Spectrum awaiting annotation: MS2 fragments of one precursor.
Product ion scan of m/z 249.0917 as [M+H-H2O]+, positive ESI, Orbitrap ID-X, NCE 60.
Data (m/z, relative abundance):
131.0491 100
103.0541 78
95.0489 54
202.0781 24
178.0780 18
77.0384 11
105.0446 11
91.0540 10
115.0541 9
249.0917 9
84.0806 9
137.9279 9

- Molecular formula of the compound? C17H14O3
- Structure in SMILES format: O=C(C=Cc1ccccc1O)C=Cc1ccccc1O
- Name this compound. 2-HBA
